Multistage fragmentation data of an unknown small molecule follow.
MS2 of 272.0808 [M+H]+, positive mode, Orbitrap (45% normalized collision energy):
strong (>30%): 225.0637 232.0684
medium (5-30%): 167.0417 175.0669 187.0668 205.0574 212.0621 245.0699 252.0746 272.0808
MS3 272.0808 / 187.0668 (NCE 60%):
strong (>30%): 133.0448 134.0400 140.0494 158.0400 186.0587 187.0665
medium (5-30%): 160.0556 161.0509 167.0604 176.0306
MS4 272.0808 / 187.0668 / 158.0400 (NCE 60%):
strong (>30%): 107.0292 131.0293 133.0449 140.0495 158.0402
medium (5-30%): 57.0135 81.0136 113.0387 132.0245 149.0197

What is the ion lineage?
C12H10F4N3+, minus CH2F3N gives C11H8FN2+, minus CH3N gives C10H5FN+
Formula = C12H9F4N3
Smiles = Fc1ccc2ncnc(NC3CC3C(F)(F)F)c2c1
Name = 6-fluoro-N-[(1R,2R)-2-(trifluoromethyl)cyclopropyl]quinazolin-4-amine
